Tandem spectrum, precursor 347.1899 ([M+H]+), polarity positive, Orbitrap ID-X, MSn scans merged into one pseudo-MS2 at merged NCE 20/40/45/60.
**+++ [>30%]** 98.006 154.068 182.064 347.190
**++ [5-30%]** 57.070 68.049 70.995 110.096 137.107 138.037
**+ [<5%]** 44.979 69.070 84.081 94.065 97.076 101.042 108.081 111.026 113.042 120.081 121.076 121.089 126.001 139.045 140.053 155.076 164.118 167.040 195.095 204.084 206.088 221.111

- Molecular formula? C18H26N4OS
- Structure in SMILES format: Cc1nc(C(C)(C)C)sc1C(=O)N(C)Cc1cnc(C(C)C)nc1
